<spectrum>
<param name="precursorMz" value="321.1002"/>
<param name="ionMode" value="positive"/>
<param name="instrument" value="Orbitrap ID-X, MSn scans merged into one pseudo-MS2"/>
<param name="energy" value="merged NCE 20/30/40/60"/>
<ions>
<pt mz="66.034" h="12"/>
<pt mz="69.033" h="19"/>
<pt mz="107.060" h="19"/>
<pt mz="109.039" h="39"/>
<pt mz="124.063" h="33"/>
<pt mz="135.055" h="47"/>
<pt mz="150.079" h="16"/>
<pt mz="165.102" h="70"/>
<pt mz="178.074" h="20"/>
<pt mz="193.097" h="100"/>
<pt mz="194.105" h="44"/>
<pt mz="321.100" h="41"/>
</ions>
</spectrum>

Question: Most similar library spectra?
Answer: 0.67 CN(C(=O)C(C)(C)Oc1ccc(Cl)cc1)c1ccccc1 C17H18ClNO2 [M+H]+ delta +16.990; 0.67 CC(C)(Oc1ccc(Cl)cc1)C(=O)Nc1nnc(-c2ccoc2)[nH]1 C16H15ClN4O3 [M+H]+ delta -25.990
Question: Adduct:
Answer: [M+H]+
Question: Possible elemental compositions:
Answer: C13H20O7S (-0.2 ppm), C8H19Cl2FN6O2 (-0.4 ppm), C16H17ClN2O3 (+0.5 ppm), C11H20ClF3N2OS (-2.4 ppm); 34 CHNOPSFCl formulas within 5 ppm
Question: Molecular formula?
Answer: C16H17ClN2O3
Question: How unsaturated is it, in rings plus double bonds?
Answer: 9
Question: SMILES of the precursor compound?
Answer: COc1ccc(NC(=O)C(C)(C)Oc2ccc(Cl)cc2)cn1
